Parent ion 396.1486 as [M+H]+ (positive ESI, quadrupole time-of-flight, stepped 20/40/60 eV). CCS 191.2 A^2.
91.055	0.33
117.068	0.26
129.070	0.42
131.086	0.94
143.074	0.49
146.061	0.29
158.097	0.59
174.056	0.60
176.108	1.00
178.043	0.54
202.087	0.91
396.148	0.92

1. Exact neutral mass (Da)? 395.1401
2. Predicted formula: C22H22ClN3O2
3. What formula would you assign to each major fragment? 202.087 C12H12NO2+; 176.108 C11H14NO+; 131.086 C10H11+
4. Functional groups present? urea; benzene ring; indole; pyrrolidine; aryl chloride
5. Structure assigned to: N-[2-(6-chloro-1H-indol-3-yl)ethyl]-3H-spiro[2-benzofuran-1,3'-pyrrolidine]-1'-carboxamide
6. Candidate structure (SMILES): O=C(NCCc1c[nH]c2cc(Cl)ccc12)N1CCC2(C1)OCc1ccccc12
